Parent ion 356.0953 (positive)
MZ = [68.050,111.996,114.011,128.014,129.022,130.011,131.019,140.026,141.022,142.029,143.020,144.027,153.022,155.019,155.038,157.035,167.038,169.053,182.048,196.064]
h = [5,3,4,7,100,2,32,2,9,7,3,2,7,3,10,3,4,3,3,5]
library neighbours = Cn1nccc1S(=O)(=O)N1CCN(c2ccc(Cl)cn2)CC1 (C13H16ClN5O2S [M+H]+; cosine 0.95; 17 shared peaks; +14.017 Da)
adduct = [M+H]+
formula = C14H18ClN5O2S
fragments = 155.038 C7H8ClN2+; 153.022 C7H6ClN2+; 141.022 C6H6ClN2+; 129.022 C5H6ClN2+; 68.050 C4H6N+
smiles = Cc1cnn(C)c1S(=O)(=O)N1CCN(c2ccc(Cl)cn2)CC1
instrument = Bruker timsTOF Pro 2
collision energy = 40 eV
ccs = 177.3
